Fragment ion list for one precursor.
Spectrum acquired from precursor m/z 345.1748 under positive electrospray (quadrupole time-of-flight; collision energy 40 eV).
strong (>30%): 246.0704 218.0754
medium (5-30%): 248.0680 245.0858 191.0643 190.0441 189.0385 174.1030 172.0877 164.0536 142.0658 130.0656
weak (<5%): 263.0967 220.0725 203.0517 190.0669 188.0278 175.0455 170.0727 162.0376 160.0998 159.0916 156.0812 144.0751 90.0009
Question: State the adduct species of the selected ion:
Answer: [M+H]+
Question: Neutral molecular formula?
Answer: C18H24N4OS
Question: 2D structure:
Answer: CCc1ccccc1-n1cnnc1SCC(=O)NC1CCCCC1
